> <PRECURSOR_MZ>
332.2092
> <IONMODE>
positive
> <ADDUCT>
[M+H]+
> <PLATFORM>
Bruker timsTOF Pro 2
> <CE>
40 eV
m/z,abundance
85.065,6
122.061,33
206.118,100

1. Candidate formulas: C9H27ClFN9O (+2.4 ppm), C17H25N5O2 (+3.3 ppm), C17H33NOS2 (+4.7 ppm), C12H25F4N5O (+7.2 ppm), C22H25N3 (-8.8 ppm); 16 CHNOPSFCl formulas within 10 ppm
2. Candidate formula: C17H25N5O2
3. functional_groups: amide
4. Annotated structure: Cc1nnc(C(C)NC(=O)c2cc(C)n(C3CCCOC3)c2C)[nH]1
